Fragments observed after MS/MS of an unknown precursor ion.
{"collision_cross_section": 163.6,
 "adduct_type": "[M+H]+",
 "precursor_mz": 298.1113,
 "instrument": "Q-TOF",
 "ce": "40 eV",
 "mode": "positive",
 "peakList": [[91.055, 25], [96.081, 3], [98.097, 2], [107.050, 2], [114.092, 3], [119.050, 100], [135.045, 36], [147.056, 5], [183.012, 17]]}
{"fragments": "183.012 C8H7O3S+, 119.050 C8H7O+, 91.055 C7H7+", "formula": "C14H19NO4S", "smiles": "CC1CN(S(=O)(=O)c2ccc3c(c2)CCO3)CC1CO"}
